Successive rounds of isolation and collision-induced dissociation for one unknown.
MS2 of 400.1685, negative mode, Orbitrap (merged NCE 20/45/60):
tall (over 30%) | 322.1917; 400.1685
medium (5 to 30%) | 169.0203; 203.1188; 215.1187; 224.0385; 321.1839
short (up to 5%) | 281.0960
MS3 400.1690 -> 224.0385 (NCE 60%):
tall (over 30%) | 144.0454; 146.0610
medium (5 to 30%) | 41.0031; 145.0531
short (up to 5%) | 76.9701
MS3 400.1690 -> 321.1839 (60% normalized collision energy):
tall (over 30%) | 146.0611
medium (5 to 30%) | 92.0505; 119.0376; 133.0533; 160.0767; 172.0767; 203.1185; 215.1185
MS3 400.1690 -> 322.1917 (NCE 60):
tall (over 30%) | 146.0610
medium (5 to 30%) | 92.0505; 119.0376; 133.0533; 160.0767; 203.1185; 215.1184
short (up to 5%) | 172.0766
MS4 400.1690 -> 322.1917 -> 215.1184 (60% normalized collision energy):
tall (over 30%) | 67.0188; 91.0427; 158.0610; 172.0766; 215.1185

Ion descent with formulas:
C21H26N3O3S- -(C11H16N2)-> C10H10NO3S-
C21H26N3O3S- -(CH3O2S)-> C20H23N3O-
C21H26N3O3S- -(CH2O2S)-> C20H24N3O- -(C7H9N)-> C13H15N2O-
{"adduct": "[M-H]-", "formula": "C21H27N3O3S", "name": "N-[4-[1-[2-(6-methylpyridin-2-yl)ethyl]piperidine-4-carbonyl]phenyl]methanesulfonamide", "smiles": "Cc1cccc(CCN2CCC(C(=O)c3ccc(NS(C)(=O)=O)cc3)CC2)n1"}
